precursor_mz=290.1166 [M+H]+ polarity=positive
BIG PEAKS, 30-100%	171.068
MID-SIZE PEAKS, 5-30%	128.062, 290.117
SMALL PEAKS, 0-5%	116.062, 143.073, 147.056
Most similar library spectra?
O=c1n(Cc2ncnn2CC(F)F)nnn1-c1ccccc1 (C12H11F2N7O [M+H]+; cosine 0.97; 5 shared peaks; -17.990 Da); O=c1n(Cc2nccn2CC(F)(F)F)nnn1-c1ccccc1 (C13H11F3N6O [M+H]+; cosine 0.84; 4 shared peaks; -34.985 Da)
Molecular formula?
C12H12FN7O
Fragmentation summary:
128.062 C5H7FN3+
Which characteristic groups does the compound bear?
benzene ring
Which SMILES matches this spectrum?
O=c1n(Cc2ncnn2CCF)nnn1-c1ccccc1
Annotated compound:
1-{[1-(2-fluoroethyl)-1H-1,2,4-triazol-5-yl]methyl}-4-phenyl-4,5-dihydro-1H-1,2,3,4-tetrazol-5-one
Instrument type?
Bruker timsTOF Pro 2
CE:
20 eV
CCS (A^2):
164.6
